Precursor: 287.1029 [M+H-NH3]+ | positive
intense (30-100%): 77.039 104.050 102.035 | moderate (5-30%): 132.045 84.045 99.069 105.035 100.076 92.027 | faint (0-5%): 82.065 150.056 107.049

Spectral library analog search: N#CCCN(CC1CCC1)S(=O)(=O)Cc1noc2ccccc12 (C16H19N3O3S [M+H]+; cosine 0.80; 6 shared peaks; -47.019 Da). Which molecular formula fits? C15H17N3O4. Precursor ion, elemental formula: C15H15N2O4+. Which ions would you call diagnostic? 100.076 = methylene-morpholinium, 77.039 = phenyl. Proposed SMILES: CC1OCCN(C(=O)Cc2noc3ccccc23)C1C(N)=O. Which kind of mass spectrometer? Bruker timsTOF Pro 2. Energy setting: 60 eV. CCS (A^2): 161.1.
